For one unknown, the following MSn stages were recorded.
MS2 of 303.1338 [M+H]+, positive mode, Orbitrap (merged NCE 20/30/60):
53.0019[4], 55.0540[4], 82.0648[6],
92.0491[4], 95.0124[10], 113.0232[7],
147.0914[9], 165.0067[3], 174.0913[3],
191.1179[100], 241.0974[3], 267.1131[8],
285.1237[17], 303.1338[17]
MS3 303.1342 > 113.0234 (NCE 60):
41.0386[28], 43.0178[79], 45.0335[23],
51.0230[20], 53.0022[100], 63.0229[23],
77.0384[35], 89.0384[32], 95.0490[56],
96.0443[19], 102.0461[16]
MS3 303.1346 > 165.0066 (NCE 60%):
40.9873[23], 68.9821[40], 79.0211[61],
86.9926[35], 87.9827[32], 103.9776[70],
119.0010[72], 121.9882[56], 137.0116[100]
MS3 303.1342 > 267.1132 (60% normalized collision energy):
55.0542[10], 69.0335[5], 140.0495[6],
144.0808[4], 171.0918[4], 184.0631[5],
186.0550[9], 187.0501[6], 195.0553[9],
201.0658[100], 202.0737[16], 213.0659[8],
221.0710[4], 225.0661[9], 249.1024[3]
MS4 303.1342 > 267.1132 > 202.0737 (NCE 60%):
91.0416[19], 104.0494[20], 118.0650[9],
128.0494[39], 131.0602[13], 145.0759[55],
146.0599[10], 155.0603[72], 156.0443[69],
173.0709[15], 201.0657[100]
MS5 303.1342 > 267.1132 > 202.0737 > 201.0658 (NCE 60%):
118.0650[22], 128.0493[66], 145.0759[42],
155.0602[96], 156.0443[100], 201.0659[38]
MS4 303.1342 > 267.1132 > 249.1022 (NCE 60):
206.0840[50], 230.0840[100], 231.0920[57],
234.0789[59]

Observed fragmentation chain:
C16H19N2O4+ -(C11H14N2O)-> C5H5O3+
C16H19N2O4+ -(H4O2)-> C16H15N2O2+ -(C5H5)-> C11H10N2O2+ -(H)-> C11H9N2O2+
C16H19N2O4+ -(H4O2)-> C16H15N2O2+ -(H2O)-> C16H13N2O+
{"formula": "C16H18N2O4", "smiles": "O=C1CCCCN1c1cccc(NC(=O)C2(C(=O)O)CC2)c1"}
